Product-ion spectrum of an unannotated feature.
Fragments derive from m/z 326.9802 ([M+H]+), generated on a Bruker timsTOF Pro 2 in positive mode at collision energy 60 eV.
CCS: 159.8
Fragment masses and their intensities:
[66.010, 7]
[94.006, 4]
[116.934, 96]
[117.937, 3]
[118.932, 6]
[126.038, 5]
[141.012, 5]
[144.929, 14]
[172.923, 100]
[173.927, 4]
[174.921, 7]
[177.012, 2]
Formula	C12H11BrN2O2S
Groups	amide; furan; thiazole; aryl bromide
Smiles	Cc1csc(N(C(=O)c2ccc(Br)o2)C2CC2)n1
